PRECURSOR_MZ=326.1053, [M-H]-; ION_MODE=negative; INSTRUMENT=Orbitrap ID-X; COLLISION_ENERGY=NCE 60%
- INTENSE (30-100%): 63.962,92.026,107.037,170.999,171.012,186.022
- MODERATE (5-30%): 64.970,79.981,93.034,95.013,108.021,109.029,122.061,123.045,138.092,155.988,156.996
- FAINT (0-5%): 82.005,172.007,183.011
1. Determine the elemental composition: C15H21NO5S
2. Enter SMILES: c1c(OC)cccc1S(=O)(=O)N1CCC(CCC(=O)O)CC1
